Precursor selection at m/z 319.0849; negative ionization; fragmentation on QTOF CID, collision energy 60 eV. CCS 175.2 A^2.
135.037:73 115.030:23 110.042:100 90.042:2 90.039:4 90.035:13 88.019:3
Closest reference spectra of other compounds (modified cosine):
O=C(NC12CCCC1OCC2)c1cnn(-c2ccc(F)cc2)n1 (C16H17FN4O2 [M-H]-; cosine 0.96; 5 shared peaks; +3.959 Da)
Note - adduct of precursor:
[M-H]-
Neutral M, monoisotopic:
320.0921
Formulas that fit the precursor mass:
C14H13FN4O4 (+0.3 ppm), C13H16F3N2O2P (+6.3 ppm), C16H16O7 (+8.0 ppm); 73 CHNOPSFCl formulas within 10 ppm
Elemental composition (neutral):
C14H13FN4O4
Please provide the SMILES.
n1(-c2ccc(F)cc2)ncc(C(=O)N2CCOC(C(=O)O)C2)n1
